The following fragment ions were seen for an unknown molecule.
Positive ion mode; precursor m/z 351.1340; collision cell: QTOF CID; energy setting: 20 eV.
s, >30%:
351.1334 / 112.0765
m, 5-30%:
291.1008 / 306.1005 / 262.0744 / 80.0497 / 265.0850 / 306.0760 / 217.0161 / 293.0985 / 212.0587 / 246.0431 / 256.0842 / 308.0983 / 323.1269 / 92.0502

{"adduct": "[M+H]+", "neutral_mass": "350.1258", "fragments": "306.0760 C13H13ClN5O2+, 262.0744 C13H13ClN3O+, 217.0161 C11H6ClN2O+, 212.0587 C9H11ClN3O+, 80.0497 C5H6N+", "formula": "C15H19ClN6O2", "rdbe": "9", "groups": "amide, methoxy, aniline nitrogen, pyridine, pyrrolidine, aryl chloride", "smiles": "COC1CN(c2ncc(C(=O)N(C)C)cc2Cl)CC1c1c[nH]nn1"}
